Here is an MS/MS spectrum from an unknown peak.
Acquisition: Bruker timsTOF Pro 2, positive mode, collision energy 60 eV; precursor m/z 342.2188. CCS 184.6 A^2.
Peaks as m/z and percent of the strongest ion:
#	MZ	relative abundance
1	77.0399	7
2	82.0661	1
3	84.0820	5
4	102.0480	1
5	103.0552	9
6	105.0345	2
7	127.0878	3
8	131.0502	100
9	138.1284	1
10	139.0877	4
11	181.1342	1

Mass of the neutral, [M+H]+ basis: 342.2188 - 1.0073 = 341.2115 Da
28 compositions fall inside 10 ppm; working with C20H27N3O2 (+3.5 ppm; RDBE 9).
Here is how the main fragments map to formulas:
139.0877 C7H11N2O+, loss of C13H17NO
131.0502 C9H7O+, loss of C11H21N3O
103.0552 C8H7+, loss of C12H21N3O2
84.0820 C5H10N+, loss of C15H18N2O2; tetrahydropyridinium (piperidine type)
77.0399 C6H5+, loss of C14H23N3O2; phenyl
Fragment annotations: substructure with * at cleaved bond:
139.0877 *CN1CCC(NC(*)=O)CC1
131.0502 *Cc1cc2ccccc2o1
Output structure C1CN(CC2CC2)CCC1NC(=O)N(C)Cc1cc2ccccc2o1, formula C20H27N3O2.
